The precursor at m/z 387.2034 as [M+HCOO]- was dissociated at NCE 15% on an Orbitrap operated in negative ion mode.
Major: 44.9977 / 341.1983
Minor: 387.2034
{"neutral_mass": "342.2056", "precursor_ion": "C20H27N4O4-", "fragments": "341.1983 C19H25N4O2-", "neutral_losses": "CH2O2 (formic acid from the adduct) to 341.1983", "formula": "C19H26N4O2", "rdbe": "9", "groups": "amide; alcohol; pyridine; pyrazole", "smiles": "n1cccn1CC1CC(O)C(NC(=O)CCc2cc(C)nc(C)c2)C1"}
